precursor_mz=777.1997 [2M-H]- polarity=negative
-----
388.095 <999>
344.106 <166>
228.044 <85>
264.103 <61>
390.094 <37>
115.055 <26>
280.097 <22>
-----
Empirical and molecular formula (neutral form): C20H20ClNO5. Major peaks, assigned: 388.095 C20H19ClNO5-, 344.106 C19H19ClNO3-, 228.044 C10H11ClNO3-. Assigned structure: CCOc1c(Cl)cc(C(=O)NC2(C(=O)O)Cc3ccccc3C2)cc1OC. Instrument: Bruker timsTOF Pro 2. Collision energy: 20/40/60 eV combined. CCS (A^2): 277.7.
